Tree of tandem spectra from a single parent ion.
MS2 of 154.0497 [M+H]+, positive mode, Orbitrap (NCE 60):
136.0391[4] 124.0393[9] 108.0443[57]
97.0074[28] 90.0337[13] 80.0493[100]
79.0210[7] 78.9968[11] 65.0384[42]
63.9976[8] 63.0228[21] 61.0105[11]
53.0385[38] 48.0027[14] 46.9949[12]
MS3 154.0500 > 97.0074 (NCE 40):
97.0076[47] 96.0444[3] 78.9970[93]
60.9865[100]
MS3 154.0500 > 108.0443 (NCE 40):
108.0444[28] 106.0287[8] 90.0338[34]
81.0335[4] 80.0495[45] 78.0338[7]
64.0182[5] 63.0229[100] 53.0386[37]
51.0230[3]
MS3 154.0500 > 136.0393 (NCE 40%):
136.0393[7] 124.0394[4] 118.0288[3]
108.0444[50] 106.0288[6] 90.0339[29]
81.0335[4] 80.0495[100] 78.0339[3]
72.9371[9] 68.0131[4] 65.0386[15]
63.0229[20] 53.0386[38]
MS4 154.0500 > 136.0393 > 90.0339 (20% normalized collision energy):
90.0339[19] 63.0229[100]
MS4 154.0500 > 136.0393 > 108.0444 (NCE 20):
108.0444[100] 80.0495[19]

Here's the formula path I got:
C7H8NO3+ -(CH2O2)-> C6H6NO+
C7H8NO3+ -(H2O)-> C7H6NO2+ -(CH2O2)-> C6H4N+
C7H8NO3+ -(H2O)-> C7H6NO2+ -(CO)-> C6H6NO+
Formula: C7H7NO3
Smiles: c1cc(O)c(N)cc1C(=O)O
Name: 3-Amino-4-hydroxybenzoic acid
Reported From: Streptomyces griseus
